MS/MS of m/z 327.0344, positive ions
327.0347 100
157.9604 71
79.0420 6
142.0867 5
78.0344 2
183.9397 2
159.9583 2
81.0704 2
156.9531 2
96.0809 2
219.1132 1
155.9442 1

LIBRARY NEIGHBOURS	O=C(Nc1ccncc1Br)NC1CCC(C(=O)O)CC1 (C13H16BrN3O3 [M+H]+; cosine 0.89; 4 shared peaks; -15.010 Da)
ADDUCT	[M+H]+
FORMULA	C13H15BrN2O3
FRAGMENTS	157.9604 C5H5BrN+; 142.0867 C7H12NO2+; 79.0420 C5H5N+
GROUPS	carboxylic acid, amide, pyridine, piperidine, aryl bromide
SMILES	CC1CCC(C(=O)O)CN1C(=O)c1ccncc1Br
INSTRUMENT	Bruker timsTOF Pro 2
COLLISION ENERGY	20/40/60 eV combined
